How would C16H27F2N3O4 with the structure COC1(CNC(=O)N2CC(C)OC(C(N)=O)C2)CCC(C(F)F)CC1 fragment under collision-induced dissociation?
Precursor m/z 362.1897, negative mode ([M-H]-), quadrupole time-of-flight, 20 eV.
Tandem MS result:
72.0088   16 "C2H2NO2-",
86.0239   14 "C3H4NO2-",
125.0726   14,
143.0823   100 "C6H11N2O2-",
236.0828   8,
275.1581   15 "C13H21F2N2O2-",
362.1875   17 "C16H26F2N3O4-"
